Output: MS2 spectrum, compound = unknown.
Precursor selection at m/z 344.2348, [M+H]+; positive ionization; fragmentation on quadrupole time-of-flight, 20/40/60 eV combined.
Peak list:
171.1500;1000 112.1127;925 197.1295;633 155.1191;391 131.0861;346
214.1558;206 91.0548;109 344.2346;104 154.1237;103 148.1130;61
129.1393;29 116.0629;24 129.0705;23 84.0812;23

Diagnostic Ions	91.0548 = benzyl/tropylium
Formula	C20H29N3O2
Smiles	CC(=O)N1CCC(CCNC(=O)NC2(C)Cc3ccccc3C2)CC1
